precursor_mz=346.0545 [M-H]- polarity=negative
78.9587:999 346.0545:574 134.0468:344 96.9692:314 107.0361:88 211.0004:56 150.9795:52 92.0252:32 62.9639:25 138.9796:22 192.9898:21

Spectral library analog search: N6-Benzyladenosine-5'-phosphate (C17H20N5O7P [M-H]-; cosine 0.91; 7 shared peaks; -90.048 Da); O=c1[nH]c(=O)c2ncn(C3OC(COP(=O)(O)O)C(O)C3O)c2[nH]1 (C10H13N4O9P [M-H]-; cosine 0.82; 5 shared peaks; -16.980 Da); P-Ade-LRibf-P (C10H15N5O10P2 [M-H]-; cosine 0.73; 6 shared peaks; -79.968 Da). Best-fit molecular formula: C10H14N5O7P. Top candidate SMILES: Nc1ncnc2c1ncn2C1OC(COP(=O)(O)O)C(O)C1O. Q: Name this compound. 5'-adenylic acid. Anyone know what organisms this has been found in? Homo sapiens, Caenorhabditis elegans, Phaseolus vulgaris, Arabidopsis thaliana. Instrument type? Orbitrap ID-X, MSn scans merged into one pseudo-MS2. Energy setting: NCE 20/30/40/60 merged.
